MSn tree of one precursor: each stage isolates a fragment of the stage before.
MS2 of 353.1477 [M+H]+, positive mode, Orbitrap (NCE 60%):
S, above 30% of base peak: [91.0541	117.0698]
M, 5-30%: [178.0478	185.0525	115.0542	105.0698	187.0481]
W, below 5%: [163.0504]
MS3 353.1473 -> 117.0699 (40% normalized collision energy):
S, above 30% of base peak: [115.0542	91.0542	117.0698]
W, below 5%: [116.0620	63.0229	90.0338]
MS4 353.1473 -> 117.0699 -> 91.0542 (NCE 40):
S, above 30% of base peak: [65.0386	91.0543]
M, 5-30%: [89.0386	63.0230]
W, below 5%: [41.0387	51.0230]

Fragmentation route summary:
C18H20F3N2O2+ -(C9H11F3N2O2)-> C9H9+ -(C2H2)-> C7H7+
FORMULA: C18H19F3N2O2
SMILES: COCC(Cc1ccccc1)NC(=O)Cc1cccc(C(F)(F)F)n1
